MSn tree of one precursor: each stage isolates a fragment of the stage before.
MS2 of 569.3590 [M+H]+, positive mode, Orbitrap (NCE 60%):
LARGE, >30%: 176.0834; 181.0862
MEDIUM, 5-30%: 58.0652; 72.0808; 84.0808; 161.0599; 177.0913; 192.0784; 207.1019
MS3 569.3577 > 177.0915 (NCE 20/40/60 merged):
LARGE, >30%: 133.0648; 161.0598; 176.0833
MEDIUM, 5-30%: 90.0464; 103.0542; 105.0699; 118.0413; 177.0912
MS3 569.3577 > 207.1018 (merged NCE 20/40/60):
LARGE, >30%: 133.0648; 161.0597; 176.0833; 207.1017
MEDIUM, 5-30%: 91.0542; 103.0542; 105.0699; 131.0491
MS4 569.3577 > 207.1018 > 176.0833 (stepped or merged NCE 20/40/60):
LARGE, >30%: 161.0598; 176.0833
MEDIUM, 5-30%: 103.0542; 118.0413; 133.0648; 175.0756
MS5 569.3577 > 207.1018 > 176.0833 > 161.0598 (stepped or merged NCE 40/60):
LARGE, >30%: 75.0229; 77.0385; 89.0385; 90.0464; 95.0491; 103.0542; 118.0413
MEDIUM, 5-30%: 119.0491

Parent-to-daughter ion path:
C33H49N2O6+ -(C22H36N2O4)-> C11H13O2+
C33H49N2O6+ -(C21H34N2O3)-> C12H15O3+ -(CH3O)-> C11H12O2+ -(CH3)-> C10H9O2+
What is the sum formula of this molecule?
C33H48N2O6
What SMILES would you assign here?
COc1cc(C=CCCCN2CCCN(CCCC=Cc3cc(OC)c(OC)c(OC)c3)CC2)cc(OC)c1OC
